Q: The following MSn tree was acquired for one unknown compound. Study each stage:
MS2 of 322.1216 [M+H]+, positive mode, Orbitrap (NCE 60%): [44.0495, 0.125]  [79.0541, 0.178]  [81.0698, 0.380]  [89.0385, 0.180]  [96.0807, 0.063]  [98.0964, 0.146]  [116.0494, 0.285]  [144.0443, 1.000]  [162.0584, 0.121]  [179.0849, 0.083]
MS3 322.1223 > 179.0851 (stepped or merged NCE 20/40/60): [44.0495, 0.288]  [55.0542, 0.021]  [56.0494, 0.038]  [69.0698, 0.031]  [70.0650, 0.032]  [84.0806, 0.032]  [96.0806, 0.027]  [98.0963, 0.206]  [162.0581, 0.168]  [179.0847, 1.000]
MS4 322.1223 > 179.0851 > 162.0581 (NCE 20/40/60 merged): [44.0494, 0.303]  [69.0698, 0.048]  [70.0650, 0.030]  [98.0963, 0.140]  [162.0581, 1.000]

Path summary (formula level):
C15H20N3O3S+ -(C9H5NO)-> C6H15N2O2S+ -(H3N)-> C6H12NO2S+
Q: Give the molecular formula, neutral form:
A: C15H19N3O3S
Q: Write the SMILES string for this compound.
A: NS(=O)(=O)CC1CCCN(C(=O)c2cc3ccccc3[nH]2)C1
